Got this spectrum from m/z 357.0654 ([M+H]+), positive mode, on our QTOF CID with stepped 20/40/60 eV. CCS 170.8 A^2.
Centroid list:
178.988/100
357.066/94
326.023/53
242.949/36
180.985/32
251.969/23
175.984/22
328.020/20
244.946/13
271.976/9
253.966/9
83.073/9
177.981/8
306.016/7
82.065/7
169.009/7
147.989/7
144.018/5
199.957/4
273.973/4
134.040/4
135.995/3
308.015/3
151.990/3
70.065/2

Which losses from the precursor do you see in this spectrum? CH5N (methylamine) to 326.023
Give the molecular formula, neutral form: C13H16ClF3N2O2S
Output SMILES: CNC1CCCN(S(=O)(=O)c2ccc(Cl)cc2C(F)(F)F)C1
Molecule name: 1-[4-chloro-2-(trifluoromethyl)benzenesulfonyl]-N-methylpiperidin-3-amine
